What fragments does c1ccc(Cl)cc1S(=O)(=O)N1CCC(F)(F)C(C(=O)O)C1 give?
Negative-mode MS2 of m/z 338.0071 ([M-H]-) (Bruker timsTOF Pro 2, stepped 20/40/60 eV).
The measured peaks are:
**> 30 %** 174.9626, 254.0058, 274.0116, 294.0181
**5–30 %** 111.0006, 163.0314, 189.9732
Collision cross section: 164.2
